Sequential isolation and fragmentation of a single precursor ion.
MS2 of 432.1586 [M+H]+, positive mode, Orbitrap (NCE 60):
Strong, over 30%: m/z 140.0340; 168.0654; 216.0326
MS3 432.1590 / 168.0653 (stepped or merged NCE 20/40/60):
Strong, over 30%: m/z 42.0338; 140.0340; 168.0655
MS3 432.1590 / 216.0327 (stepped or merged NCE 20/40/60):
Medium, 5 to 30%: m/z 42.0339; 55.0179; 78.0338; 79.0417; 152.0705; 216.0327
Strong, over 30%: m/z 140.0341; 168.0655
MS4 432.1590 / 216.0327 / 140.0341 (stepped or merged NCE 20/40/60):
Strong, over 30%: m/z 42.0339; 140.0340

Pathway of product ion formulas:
C21H26N3O5S+, minus C13H16N2O gives C8H10NO4S+
1. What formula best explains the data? C21H25N3O5S
2. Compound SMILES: O=S(=O)(c1cc(C(=O)OCC)n(C)c1)N1CCCC1C(=O)N1CCc2ccccc21
3. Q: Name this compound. ETHYL 4-{[2-(2,3-DIHYDRO-1H-INDOLE-1-CARBONYL)PYRROLIDIN-1-YL]SULFONYL}-1-METHYL-1H-PYRROLE-2-CARBOXYLATE
